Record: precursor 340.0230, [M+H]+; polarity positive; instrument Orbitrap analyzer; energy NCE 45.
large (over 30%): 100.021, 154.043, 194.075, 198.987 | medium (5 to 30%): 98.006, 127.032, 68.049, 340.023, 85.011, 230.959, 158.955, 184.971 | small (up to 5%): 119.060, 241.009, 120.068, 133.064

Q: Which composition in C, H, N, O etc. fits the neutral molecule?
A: C12H14BrN5S
Q: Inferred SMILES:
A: Brc1cnn(CC2CN(c3nc(C4CC4)ns3)C2)c1
